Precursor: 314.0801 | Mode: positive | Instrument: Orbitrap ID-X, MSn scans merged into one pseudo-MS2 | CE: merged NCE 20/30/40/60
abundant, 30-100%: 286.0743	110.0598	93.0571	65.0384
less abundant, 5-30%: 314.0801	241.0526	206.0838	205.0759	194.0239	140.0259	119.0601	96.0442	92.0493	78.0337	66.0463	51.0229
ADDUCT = [M+H]+
FORMULA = C15H12ClN5O
PRECURSOR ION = C15H13ClN5O+
FRAGMENTS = 119.0601 C7H7N2+, 93.0571 C6H7N+, 92.0493 C6H6N+
SMILES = O=C(NCc1ccccn1)c1cn(-c2cccc(Cl)c2)nn1
NAME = 1-(3-chlorophenyl)-N-(pyridin-2-ylmethyl)-1H-1,2,3-triazole-4-carboxamide
